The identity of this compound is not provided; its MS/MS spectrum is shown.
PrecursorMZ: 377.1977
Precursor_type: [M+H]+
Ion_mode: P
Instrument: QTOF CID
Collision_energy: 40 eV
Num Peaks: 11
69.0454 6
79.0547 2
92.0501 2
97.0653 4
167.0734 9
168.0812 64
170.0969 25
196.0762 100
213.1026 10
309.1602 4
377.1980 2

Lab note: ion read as [M+H]+, so M = 377.1977 - 1.0073 = 376.1904 Da.
10 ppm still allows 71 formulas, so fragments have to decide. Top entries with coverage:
C22H24N4O2 +1.3 ppm, 98%
C19H25FN4O3 -1.7 ppm, 96%
C20H29N2O3P -3.1 ppm, 96%
C15H21FN10O +5.4 ppm, 96%
Rather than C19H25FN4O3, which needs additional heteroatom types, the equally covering C22H24N4O2 is selected (+1.3 ppm, RDBE 13).
Explained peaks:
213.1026 C13H13N2O+, loss of C9H12N2O
196.0762 C13H10NO+, loss of C9H15N3O
170.0969 C12H12N+, loss of C10H13N3O2
168.0812 C12H10N+, loss of C10H15N3O2
167.0734 C12H9N+, loss of C10H16N3O2
The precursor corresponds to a C22H24N4O2 species with structure O=C(NC1CC(Cn2ccnc2)CC1O)c1cccc(Nc2ccccc2)c1.
